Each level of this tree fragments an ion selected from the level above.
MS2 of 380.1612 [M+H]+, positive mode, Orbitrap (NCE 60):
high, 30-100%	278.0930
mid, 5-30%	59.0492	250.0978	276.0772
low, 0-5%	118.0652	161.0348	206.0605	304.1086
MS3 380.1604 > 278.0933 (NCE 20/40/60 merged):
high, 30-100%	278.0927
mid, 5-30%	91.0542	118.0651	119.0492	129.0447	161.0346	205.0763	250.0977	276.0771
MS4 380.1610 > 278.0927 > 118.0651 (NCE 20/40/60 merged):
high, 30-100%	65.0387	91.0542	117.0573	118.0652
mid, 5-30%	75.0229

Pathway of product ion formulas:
C21H22N3O4+ -(C5H10O2)-> C16H12N3O2+ -(C8H4N2O2)-> C8H8N+
formula: C21H21N3O4
smiles: C#Cc1cccc(Nc2ncnc3cc(OCCOC)c(OCCO)cc23)c1
